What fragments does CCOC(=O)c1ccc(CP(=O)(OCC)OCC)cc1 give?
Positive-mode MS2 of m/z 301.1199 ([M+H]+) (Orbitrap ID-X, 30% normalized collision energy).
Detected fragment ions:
91.054;3 C7H7+
119.085;5 C9H11+
135.044;2 C8H7O2+
173.036;12
199.016;100
201.068;2 C9H14O3P+
217.026;68
227.047;13 C10H12O4P+
245.058;21 C10H14O5P+
273.089;3 C12H18O5P+
